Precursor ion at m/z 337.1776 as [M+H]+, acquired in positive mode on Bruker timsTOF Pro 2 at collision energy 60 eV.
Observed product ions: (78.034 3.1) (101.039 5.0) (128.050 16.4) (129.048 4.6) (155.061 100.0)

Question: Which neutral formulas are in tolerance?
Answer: C18H20N6O (+1.4 ppm), C10H24N8O3S (+3.3 ppm), C16H25N4O2P (-3.5 ppm), C13H20F4N6 (+5.3 ppm); 41 CHNOPSFCl formulas within 10 ppm
Question: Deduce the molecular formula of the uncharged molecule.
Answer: C18H20N6O
Question: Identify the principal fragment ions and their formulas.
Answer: 155.061 C10H7N2+; 128.050 C9H6N+; 101.039 C8H5+; 78.034 C5H4N+
Question: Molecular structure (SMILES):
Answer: COC1CC(c2nncn2C)N(Cc2cn3ccccc3c2C#N)C1
